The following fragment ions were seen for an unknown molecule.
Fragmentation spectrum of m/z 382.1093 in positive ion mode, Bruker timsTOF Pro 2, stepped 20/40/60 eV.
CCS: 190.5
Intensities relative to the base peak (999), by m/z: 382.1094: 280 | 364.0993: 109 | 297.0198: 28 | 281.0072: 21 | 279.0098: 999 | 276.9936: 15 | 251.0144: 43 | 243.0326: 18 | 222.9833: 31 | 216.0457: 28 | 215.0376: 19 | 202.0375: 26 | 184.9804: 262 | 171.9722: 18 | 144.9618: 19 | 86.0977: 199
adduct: [M+H]+
precursor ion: C18H22Cl2N3O2+
fragments: 364.0993 C18H20Cl2N3O+, 279.0098 C13H9Cl2N2O+, 86.0977 C5H12N+
formula: C18H21Cl2N3O2
groups: amide, alcohol, benzene ring, pyrazole, aryl chloride
smiles: CCN(CC(C)O)C(=O)c1nn(-c2ccc(Cl)cc2Cl)c2c1CCC2
